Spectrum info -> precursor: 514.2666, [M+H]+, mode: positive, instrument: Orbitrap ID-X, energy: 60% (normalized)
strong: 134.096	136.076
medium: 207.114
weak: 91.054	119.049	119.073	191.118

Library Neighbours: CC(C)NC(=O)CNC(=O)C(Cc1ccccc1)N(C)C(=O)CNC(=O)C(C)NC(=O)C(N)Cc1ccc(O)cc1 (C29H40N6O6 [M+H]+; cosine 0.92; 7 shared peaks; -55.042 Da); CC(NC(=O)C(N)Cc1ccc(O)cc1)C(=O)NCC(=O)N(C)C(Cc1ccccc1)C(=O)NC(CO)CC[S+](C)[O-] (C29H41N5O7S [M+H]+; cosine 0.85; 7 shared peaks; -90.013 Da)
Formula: C26H35N5O6
Class: Organic acids and derivatives > Carboxylic acids and derivatives > Amino acids, peptides, and analogues
Smiles: C(NC(=O)C(C)NC(=O)C(N)Cc1ccc(O)cc1)C(=O)N(C)C(Cc1ccccc1)C(=O)NCCO
Name: DAMGO
